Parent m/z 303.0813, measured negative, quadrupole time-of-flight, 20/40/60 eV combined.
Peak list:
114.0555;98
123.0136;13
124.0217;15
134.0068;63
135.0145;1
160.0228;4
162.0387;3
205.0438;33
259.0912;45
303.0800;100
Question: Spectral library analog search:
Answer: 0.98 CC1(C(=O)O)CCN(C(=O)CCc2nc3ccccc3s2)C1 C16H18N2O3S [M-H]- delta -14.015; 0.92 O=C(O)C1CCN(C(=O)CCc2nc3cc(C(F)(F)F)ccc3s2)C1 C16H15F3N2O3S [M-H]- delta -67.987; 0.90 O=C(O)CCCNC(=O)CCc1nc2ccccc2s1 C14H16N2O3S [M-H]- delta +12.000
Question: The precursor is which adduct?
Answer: [M-H]-
Question: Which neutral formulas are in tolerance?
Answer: C15H16N2O3S (+1.4 ppm), C12H23ClF2S2 (-3.9 ppm), C13H21O4PS (-4.1 ppm), C16H9FN6 (+4.3 ppm), C14H19Cl2FN2 (-7.7 ppm); 60 CHNOPSFCl formulas within 10 ppm
Question: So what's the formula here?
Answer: C15H16N2O3S
Question: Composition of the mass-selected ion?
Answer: C15H15N2O3S-
Question: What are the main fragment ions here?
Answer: 259.0912 C14H15N2OS-, 205.0438 C10H9N2OS-, 162.0387 C9H8NS-, 160.0228 C9H6NS-, 134.0068 C7H4NS-, 114.0555 C5H8NO2-
Question: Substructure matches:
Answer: carboxylic acid, amide, benzene ring, pyrrolidine, thiazole
Question: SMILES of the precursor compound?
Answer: O=C(O)C1CCN(C(=O)CCc2nc3ccccc3s2)C1
